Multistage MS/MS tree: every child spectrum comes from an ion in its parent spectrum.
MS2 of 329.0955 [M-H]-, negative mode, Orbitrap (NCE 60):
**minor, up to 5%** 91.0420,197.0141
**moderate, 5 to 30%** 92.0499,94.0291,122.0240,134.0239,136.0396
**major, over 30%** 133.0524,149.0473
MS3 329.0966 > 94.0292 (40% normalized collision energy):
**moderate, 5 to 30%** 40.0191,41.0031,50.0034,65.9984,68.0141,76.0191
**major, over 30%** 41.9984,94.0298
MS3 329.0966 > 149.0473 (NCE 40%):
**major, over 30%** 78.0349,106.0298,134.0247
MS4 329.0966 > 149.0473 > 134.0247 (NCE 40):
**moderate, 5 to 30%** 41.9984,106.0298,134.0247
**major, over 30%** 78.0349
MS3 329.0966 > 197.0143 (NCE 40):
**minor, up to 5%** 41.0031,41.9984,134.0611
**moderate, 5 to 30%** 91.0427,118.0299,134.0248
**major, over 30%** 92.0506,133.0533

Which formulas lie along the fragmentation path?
C17H17N2O3S- -(C9H10N)-> C8H7NO3S-
{"formula": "C17H18N2O3S", "smiles": "CC(=O)Nc1ccc(S(=O)(=O)N2CCc3ccccc3C2)cc1"}
